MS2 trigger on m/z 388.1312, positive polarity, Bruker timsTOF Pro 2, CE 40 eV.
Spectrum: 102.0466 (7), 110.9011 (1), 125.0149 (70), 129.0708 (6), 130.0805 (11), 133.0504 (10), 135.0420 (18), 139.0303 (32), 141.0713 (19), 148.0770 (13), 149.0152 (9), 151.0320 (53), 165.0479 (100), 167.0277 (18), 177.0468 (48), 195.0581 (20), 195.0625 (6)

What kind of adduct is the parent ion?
[M+H]+
What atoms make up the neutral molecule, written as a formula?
C21H22ClNO4
Connectivity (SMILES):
CN(Cc1ccc(C(=O)O)cc1)C(=O)C1(c2cccc(Cl)c2)CCOCC1
